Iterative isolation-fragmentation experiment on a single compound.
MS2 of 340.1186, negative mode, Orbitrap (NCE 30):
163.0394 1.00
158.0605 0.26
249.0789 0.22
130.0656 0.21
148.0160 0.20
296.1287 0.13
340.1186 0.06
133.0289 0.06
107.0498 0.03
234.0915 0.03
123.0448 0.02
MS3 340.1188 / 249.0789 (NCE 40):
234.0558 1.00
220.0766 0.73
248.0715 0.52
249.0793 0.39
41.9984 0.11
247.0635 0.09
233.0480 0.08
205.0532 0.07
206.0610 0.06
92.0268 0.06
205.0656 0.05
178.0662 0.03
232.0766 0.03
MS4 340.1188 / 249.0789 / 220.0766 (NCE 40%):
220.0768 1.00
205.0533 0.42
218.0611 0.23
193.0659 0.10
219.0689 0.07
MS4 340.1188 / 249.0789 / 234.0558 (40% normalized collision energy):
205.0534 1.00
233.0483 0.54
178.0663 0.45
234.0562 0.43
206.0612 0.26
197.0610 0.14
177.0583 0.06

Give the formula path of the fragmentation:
C19H18NO5-, minus C3H7O3 gives C16H11NO2-, minus CHO gives C15H10NO-
C19H18NO5-, minus C3H7O3 gives C16H11NO2-, minus CH3 gives C15H8NO2-
1. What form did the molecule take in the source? [M-H]-
2. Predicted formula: C19H19NO5
3. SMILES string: COc1ccc(OC)c(C(=O)N2CCc3c(cccc3C(=O)O)C2)c1
